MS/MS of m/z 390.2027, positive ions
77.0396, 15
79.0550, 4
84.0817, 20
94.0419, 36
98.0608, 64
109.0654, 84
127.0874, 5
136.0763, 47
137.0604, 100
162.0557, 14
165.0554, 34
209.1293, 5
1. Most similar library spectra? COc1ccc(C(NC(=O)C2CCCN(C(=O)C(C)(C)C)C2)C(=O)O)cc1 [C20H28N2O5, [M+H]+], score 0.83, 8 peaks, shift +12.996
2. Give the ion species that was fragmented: [M+H]+
3. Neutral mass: 389.1951
4. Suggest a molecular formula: C20H27N3O5
5. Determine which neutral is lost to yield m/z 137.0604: C12H19N3O3
6. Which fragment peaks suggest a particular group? 84.0817 = tetrahydropyridinium (piperidine type); 77.0396 = phenyl
7. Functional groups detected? carboxylic acid; amide; methoxy; urea; benzene ring; piperidine; pyrrolidine
8. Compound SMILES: COc1ccc(C(NC(=O)C2CCCN(C(=O)N3CCCC3)C2)C(=O)O)cc1
9. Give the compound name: 2-(4-methoxyphenyl)-2-{[1-(pyrrolidine-1-carbonyl)piperidin-3-yl]formamido}acetic acid
10. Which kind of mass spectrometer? Bruker timsTOF Pro 2
11. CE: 60 eV
12. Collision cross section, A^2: 193.7
